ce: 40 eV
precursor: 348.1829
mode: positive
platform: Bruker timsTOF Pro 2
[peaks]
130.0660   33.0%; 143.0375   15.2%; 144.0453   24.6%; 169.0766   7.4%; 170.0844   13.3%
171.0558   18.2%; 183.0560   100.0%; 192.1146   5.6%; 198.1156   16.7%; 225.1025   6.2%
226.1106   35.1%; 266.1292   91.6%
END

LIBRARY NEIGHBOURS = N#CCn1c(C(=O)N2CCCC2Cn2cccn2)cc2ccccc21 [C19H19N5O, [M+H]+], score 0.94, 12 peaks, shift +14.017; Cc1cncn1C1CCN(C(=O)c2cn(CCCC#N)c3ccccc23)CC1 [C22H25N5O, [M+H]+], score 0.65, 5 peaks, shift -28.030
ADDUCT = [M+H]+
CANDIDATE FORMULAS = C20H21N5O (+2.9 ppm), C12H22F5N5O (+3.4 ppm), C15H27FN3O3P (-5.1 ppm), C10H27FN5O5P (+6.5 ppm); 38 CHNOPSFCl formulas within 10 ppm
FORMULA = C20H21N5O
RDBE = 13
SMILES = Cc1cnn(CC2CCCN2C(=O)c2cc3ccccc3n2CC#N)c1
